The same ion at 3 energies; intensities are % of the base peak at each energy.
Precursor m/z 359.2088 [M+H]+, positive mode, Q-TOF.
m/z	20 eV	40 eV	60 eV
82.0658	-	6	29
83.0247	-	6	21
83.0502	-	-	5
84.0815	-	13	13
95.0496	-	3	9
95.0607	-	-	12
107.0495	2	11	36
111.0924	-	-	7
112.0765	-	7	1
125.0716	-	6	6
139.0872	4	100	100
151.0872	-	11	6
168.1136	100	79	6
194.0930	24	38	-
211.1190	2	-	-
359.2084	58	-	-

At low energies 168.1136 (C8H14N3O+) dominates the spectrum; 139.0872 (C7H11N2O+) does so at high energies.
Formula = C19H26N4O3
Name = N-[4-(4-hydroxyphenyl)butan-2-yl]-3-(3-methyl-1,2,4-oxadiazol-5-yl)piperidine-1-carboxamide
Smiles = c1cc(O)ccc1CCC(C)NC(=O)N1CCCC(c2nc(C)no2)C1
